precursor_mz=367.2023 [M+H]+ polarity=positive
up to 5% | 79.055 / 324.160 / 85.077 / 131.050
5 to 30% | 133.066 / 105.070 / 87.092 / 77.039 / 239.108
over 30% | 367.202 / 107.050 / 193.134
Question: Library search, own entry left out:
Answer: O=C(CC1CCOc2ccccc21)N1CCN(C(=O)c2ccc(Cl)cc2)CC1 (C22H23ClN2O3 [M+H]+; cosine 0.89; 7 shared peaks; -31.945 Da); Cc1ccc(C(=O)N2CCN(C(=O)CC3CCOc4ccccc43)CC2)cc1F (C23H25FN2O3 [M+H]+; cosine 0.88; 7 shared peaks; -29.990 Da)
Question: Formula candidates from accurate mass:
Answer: C22H26N2O3 (+1.9 ppm), C20H28F2N2S (+2.5 ppm), C20H31O4P (-2.7 ppm), C15H23FN8O2 (+6.1 ppm), C11H26N8O6 (-6.8 ppm); 52 CHNOPSFCl formulas within 10 ppm
Question: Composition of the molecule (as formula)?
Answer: C22H26N2O3
Question: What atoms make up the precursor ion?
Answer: C22H27N2O3+
Question: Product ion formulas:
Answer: 193.134 C11H17N2O+; 133.066 C9H9O+; 107.050 C7H7O+; 105.070 C8H9+; 87.092 C4H11N2+
Question: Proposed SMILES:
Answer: O=C(CC1CCOc2ccccc21)N1CCN(Cc2cccc(O)c2)CC1
Question: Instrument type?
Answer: Bruker timsTOF Pro 2
Question: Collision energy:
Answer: stepped 20/40/60 eV
Question: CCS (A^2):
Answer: 186.8
